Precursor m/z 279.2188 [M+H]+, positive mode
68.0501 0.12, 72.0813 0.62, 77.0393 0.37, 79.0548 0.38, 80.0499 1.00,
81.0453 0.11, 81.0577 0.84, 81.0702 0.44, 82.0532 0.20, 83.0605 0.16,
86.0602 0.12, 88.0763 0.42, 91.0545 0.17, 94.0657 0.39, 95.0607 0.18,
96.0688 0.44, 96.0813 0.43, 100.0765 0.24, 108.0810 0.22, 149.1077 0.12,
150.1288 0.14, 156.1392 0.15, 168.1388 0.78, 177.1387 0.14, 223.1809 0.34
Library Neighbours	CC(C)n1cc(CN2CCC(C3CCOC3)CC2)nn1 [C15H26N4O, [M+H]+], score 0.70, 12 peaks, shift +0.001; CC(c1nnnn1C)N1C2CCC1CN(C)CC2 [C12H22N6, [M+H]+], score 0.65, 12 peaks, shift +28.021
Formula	C15H26N4O
Smiles	CC(C)n1cc(CN2CCOCC(C3CCC3)C2)nn1
Instrument	Bruker timsTOF Pro 2
Collision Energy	40 eV
Ccs	169.4
